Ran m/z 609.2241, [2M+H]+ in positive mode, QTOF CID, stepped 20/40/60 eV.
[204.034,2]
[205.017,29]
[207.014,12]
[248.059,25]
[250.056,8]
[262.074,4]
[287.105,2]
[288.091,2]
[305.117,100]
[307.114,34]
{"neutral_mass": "304.1091", "formula": "C15H17ClN4O", "name": "1-[1-(2-chlorophenyl)-1H-pyrazole-3-carbonyl]-2-methylpiperazine", "smiles": "CC1CNCCN1C(=O)c1ccn(-c2ccccc2Cl)n1"}
